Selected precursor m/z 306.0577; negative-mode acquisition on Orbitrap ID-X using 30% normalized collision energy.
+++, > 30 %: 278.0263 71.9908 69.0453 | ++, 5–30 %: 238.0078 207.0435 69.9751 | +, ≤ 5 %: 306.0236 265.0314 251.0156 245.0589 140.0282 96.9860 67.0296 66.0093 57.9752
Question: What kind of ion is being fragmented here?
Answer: [M-H]-
Question: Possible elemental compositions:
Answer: C16H12F3NS (+2.3 ppm), C13H14ClN5S (-2.8 ppm), C8H8F3N7O3 (+2.9 ppm), C8H11F2N7O2S (-4.3 ppm); 30 CHNOPSFCl formulas within 5 ppm
Question: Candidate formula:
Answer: C13H14ClN5S
Question: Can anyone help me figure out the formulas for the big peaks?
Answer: 278.0263 C11H9ClN5S-, 238.0078 C9H7ClN4S-, 207.0435 C9H8ClN4-, 71.9908 C2H2NS-, 69.9751 C2NS-
Question: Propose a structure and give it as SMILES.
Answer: CCn1c(CNc2ccc(Cl)cc2)nnc1SCC#N
